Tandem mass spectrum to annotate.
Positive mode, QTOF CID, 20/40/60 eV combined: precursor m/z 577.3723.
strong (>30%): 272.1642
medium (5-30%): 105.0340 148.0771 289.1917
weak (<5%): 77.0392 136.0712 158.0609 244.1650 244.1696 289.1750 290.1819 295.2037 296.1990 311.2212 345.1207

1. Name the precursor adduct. [2M+H]+
2. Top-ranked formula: C17H24N2O2
3. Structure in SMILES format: NC(=O)CN(CCC1CCCCC1)C(=O)c1ccccc1
